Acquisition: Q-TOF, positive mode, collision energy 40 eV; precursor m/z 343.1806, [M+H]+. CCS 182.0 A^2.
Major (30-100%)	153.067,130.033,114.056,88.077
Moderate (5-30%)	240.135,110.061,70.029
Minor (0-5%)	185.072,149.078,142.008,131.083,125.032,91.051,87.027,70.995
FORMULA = C15H26N4O3S
SMILES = O=C(NC1CCN(C(=O)N2CCSCC2)CC1)N1CCOCC1
